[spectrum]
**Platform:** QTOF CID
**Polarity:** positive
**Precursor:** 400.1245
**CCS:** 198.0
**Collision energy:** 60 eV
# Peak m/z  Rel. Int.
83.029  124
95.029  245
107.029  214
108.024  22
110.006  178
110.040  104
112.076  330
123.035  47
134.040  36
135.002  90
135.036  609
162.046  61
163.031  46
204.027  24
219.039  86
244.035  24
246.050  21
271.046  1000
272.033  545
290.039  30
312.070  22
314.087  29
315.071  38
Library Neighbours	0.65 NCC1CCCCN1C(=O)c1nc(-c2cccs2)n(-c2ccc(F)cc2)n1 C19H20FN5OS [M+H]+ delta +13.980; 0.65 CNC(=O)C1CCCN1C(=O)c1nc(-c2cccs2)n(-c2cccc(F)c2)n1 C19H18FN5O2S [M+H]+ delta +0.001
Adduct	[M+H]+
Candidate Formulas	C13H24Cl2FN7S (-0.7 ppm), C19H18FN5O2S (+1.8 ppm), C18H22FNO6S (+5.1 ppm), C11H17ClF3N9O2 (+6.6 ppm), C15H20F3NO8 (+7.8 ppm); 155 CHNOPSFCl formulas within 10 ppm
Formula	C19H18FN5O2S
Groups	amide, lactam, benzene ring, piperazine, thiophene, aryl fluoride
Smiles	CC1(C)C(=O)NCCN1C(=O)c1nc(-c2cccs2)n(-c2ccc(F)cc2)n1
